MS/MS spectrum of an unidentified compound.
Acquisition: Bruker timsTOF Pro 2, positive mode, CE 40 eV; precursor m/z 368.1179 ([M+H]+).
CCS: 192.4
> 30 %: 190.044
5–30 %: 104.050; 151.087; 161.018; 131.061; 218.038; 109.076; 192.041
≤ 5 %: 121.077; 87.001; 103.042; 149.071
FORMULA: C18H17N5O2S
NAME: N-(4-acetamidophenyl)-2-[(5-phenyl-4H-1,2,4-triazol-3-yl)sulfanyl]acetamide
SMILES: CC(=O)Nc1ccc(NC(=O)CSc2nnc(-c3ccccc3)[nH]2)cc1
